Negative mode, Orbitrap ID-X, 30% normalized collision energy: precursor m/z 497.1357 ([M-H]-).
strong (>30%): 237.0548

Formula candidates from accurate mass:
C28H22N2O7 (+0.6 ppm), C19H34Cl2F2O6S (+1.7 ppm), C21H19F5N6O3 (-1.8 ppm), C14H26ClF3N6O8 (-4.6 ppm); 232 CHNOPSFCl formulas within 5 ppm
Candidate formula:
C28H22N2O7
Formula, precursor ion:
C28H21N2O7-
Give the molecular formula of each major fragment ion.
237.0548 C15H9O3-
Assign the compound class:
Neoflavonoids / Neoflavones
Exam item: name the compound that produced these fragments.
EiM07-29406
Structure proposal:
O=C(COc1ccc2c(-c3ccccc3)cc(=O)oc2c1)NC(Cc1c[nH]c2ccc(O)cc12)C(=O)O
